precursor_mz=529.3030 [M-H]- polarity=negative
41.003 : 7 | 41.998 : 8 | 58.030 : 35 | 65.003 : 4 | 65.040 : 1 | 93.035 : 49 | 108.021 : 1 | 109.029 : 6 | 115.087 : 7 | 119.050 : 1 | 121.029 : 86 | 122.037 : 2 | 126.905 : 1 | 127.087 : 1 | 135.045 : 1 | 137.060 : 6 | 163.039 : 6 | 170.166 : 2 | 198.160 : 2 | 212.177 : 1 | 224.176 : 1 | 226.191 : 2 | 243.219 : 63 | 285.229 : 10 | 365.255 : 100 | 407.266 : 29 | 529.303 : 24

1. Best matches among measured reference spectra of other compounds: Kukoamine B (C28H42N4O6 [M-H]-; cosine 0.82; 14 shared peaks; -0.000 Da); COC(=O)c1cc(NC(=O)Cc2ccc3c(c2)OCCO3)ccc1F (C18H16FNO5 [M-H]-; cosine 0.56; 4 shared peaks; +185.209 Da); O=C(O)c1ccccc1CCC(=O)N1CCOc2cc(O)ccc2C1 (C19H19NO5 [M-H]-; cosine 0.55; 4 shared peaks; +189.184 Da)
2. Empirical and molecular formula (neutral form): C28H42N4O6
3. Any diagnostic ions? 41.998 = cyanate
4. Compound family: Benzenoids / Phenols
5. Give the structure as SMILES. O=C(CCc1ccc(O)c(O)c1)NCCCNCCCCNCCCNC(=O)CCc1ccc(O)c(O)c1
6. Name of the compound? Kukoamine A
7. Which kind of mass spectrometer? Orbitrap ID-X, MSn scans merged into one pseudo-MS2
8. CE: NCE 20/40/60 merged
